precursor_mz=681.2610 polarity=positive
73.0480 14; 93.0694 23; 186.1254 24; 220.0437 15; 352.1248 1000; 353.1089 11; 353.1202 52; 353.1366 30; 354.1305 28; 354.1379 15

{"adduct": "[2M+Na]+", "formula": "C15H18F3N3O2", "precursor_ion": "C30H36F6N6NaO4+", "groups": "amide; primary amine; pyridine; pyrrolidine; trifluoromethyl", "smiles": "c1ccc(C(=O)N2CC3CCCC3(N)C2)c(=O)n1CC(F)(F)F", "instrument": "Bruker timsTOF Pro 2", "collision_energy": "60 eV", "ccs": "244.8"}
